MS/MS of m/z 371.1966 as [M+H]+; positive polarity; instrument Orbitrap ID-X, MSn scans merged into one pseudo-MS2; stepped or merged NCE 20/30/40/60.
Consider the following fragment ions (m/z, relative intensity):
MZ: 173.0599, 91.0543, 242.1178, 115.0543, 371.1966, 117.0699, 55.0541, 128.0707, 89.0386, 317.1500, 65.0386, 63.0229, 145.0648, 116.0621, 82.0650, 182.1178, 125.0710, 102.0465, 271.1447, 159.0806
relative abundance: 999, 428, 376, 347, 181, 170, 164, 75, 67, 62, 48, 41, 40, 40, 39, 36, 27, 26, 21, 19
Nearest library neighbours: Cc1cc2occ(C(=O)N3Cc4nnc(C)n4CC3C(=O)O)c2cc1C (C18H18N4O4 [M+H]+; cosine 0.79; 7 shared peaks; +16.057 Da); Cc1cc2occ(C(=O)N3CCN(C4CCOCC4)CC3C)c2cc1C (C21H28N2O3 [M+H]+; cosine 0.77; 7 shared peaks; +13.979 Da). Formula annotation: C21H26N2O4. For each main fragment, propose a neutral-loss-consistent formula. 242.1178 C15H16NO2+, 173.0599 C11H9O2+, 117.0699 C9H9+, 115.0543 C9H7+, 91.0543 C7H7+. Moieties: carboxylic acid, amide, tertiary amine, benzene ring, furan. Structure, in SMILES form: Cc1cc2occ(C(=O)NC3CC(N(CC(=O)O)CC4CC4)C3)c2cc1C.
